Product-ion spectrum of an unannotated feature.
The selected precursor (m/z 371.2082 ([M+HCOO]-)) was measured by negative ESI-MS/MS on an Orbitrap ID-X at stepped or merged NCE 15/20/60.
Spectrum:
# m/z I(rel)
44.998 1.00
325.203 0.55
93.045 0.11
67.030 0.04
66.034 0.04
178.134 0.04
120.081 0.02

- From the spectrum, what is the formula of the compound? C19H26N4O
- Output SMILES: Cc1cccc(C)c1NC(=O)c1cnn(CCN2CCCCC2)c1
